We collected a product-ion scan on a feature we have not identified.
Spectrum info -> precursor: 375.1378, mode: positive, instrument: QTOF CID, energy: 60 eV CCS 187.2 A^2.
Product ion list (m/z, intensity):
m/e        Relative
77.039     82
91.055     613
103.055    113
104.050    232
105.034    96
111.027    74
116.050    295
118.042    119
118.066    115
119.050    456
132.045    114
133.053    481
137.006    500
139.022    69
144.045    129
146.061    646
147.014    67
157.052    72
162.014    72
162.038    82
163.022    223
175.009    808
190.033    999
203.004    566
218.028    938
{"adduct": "[M+H]+", "formula": "C19H22N2O4S", "groups": "carboxylic acid, amide, methoxy, benzene ring, piperidine, thiazole", "smiles": "c1cccc(OC)c1-c1nc(C(=O)N2CCCC(CCC(=O)O)C2)cs1"}
